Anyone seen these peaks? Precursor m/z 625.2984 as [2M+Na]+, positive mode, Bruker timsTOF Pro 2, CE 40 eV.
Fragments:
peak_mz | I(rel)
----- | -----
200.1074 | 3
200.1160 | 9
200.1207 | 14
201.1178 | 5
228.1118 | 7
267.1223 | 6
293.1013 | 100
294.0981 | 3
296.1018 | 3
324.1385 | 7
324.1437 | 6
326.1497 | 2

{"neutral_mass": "301.1539", "fragments": "324.1437 C15H19N5NaO2+; 293.1013 C14H14N4NaO2+; 267.1223 C13H16N4NaO+", "formula": "C15H19N5O2", "rdbe": "9", "smiles": "O=C(CN(C)Cc1nc(C)c2ccccc2n1)NC(=O)NC"}
